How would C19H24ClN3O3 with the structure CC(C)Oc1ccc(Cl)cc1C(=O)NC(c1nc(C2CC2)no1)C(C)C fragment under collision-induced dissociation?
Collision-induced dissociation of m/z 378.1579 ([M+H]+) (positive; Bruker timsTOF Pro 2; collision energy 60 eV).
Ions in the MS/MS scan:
x=72.082 int=3 annotation=C4H10N+
x=72.985 int=4
x=99.000 int=32 annotation=C5H4Cl+
x=126.995 int=35 annotation=C6H4ClO+
x=154.990 int=100 annotation=C7H4ClO2+
x=179.027 int=5 annotation=C10H8ClO+
CCS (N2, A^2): 191.9
